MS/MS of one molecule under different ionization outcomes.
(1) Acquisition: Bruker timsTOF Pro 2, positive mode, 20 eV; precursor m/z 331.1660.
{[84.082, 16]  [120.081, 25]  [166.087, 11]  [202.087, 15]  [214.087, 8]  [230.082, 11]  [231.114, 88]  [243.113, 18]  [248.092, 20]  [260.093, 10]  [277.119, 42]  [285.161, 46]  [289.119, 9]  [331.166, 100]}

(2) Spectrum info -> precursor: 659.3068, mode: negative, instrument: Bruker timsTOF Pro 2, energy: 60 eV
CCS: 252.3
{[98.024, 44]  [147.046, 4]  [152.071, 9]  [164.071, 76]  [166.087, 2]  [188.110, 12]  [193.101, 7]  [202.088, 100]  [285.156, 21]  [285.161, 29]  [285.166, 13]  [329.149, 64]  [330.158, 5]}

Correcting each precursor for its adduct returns 330.1587 from 331.1660 as [M+H]+, 330.1570 from 659.3068 as [2M-H]-.
{"formula": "C18H22N2O4", "fragments": "from the [2M-H]- precursor, 329.149 C18H21N2O4-; 285.161 C17H21N2O2-; 202.088 C12H12NO2-; 164.071 C9H10NO2-; 98.024 C4H4NO2-", "smiles": "O=C(NC(Cc1ccccc1)C(=O)O)C1CC(=O)N(CC2CC2)C1"}
